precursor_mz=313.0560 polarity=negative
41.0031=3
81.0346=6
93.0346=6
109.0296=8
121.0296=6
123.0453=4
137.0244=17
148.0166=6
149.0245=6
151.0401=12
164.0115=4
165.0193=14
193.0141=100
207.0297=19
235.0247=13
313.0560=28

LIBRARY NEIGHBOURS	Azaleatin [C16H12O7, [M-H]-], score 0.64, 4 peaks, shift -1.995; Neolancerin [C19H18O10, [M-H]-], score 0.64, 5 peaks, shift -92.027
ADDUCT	[M-H]-
NEUTRAL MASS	314.0638
CANDIDATE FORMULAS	C8H19N4O3PS2 (-1.1 ppm), C13H14O9 (-1.6 ppm), C12H9F3N4O3 (+1.9 ppm), C16H12FN2O2P (+3.9 ppm); 35 CHNOPSFCl formulas within 5 ppm
FORMULA	C13H14O9
RDBE	7
NP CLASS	Shikimates and Phenylpropanoids / Coumarins / Isocoumarins
SMILES	C1(O)C(O)C(CO)OC2c3c(cc(O)c(O)c3O)C(=O)OC21
NAME	Norbergenin
INSTRUMENT	Orbitrap ID-X, MSn scans merged into one pseudo-MS2
COLLISION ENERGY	NCE 20/30/40/45/60 merged
